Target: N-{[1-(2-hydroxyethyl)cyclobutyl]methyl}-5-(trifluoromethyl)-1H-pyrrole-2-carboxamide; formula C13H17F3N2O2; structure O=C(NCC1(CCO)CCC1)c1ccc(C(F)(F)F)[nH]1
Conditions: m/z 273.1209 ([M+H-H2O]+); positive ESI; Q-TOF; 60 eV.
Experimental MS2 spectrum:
64.017:0.101, 64.019:0.072, 65.043:0.050, 67.055:0.068, 94.009:0.071, 114.016:1.000, 142.011:0.741, 162.015:0.247
